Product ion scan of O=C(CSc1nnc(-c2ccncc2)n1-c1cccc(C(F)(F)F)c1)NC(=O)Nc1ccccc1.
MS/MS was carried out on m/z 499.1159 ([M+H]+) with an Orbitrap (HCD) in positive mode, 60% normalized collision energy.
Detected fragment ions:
78.034 0.094 (C5H4N+); 96.044 0.032; 104.049 0.144 (C7H6N+); 105.045 1.000 (C6H5N2+); 106.029 0.348; 119.060 0.077 (C7H7N2+); 132.056 0.394; 160.051 0.045; 177.066 0.054 (C9H9N2O2+); 293.036 0.028; 321.042 0.071 (C14H8F3N4S+); 323.058 0.041 (C14H10F3N4S+)
